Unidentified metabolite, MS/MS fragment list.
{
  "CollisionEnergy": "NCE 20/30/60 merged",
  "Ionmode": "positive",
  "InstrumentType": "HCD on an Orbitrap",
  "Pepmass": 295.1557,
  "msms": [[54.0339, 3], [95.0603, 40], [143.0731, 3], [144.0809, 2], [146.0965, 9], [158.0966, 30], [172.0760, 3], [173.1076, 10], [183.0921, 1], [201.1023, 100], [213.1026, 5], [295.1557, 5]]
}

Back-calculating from [M+H]+, 295.1557 - 1.0073 yields a neutral mass of 294.1484 Da.
The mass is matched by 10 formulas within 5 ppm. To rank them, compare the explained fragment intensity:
C17H18N4O +1.2 ppm, 100%
C9H20ClFN8 +0.3 ppm, 99%
C14H19FN4O2 -2.7 ppm, 97%
Selected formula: C17H18N4O (error +1.2 ppm, RDBE 11).
Observed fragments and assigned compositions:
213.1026 C13H13N2O+, loss of C4H6N2
201.1023 C12H13N2O+, loss of C5H6N2
173.1076 C11H13N2+, loss of C6H6N2O
158.0966 C11H12N+, loss of C6H7N3O
146.0965 C10H12N+, loss of C7H7N3O
95.0603 C5H7N2+, loss of C12H12N2O
Parts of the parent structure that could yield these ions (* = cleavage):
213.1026 *CN1CCc2c(c3ccccc3n2C)C1=O
201.1023 *N1CCc2c(c3ccccc3n2C)C1=O
158.0966 *CCc1c(*)c2ccccc2n1C
146.0965 *Cc1c(*)c2ccccc2n1C
Identity: alosetron, C17H18N4O, structure n1c[nH]c(C)c1CN1CCc2c(c3ccccc3n2C)C1=O.
Chemical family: N-alkylindoles
